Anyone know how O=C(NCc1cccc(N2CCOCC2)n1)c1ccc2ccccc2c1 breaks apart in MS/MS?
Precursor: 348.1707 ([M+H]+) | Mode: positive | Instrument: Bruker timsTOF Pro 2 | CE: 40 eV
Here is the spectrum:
mz,intensity
127.055,35
155.050,100
177.103,7
